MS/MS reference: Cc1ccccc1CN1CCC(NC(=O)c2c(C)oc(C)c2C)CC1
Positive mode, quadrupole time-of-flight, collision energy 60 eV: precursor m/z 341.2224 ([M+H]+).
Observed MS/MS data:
(105.070 | 100) C8H9+; (137.060 | 26) C8H9O2+; (77.039 | 23) C6H5+; (79.055 | 21) C6H7+; (103.055 | 16) C8H7+; (95.050 | 8) C6H7O+; (109.065 | 7) C7H9O+; (67.055 | 6) C5H7+; (128.050 | 4); (82.066 | 2) C5H8N+
Collision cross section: 185.4
